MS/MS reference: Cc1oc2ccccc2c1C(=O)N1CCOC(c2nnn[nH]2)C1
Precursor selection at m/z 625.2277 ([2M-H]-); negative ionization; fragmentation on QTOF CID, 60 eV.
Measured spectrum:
86.023;6
93.035;8
131.048;27
133.029;5
141.071;5
154.073;41 = C5H8N5O-
157.032;6
198.093;18 = C13H12NO-
208.076;8 = C14H10NO-
212.071;8 = C13H10NO2-
214.087;9 = C13H12NO2-
226.087;8 = C14H12NO2-
312.111;100 = C15H14N5O3-
Collision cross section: 249.3
